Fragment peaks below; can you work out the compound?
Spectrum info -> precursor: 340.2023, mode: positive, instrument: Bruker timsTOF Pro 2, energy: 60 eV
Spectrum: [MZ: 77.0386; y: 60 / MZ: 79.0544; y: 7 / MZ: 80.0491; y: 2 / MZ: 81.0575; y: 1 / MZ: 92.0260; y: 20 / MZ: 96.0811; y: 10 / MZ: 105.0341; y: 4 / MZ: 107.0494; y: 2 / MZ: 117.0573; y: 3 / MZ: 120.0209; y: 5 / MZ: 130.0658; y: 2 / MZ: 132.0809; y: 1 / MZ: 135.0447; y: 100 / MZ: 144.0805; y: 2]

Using [M+H]+, the arithmetic 340.2023 - 1.0073 gives 339.1950 Da for M.
Accurate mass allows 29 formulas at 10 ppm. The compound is C20H25N3O2 (+1.0 ppm, 10 rings plus double bonds).
Fragment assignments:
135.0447 C8H7O2+, loss of C12H19N3; methylenedioxybenzyl or methoxybenzoyl
117.0573 C8H7N+, loss of C12H19N2O2
105.0341 C7H5O+, loss of C13H21N3O; benzoyl
96.0811 C6H10N+, loss of C14H16N2O2
79.0544 C6H7+, loss of C14H19N3O2
77.0386 C6H5+, loss of C14H21N3O2; phenyl
We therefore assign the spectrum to COc1ccccc1C(=O)N(C)CC1CCN(C)C1c1cccnc1, a compound of formula C20H25N3O2.
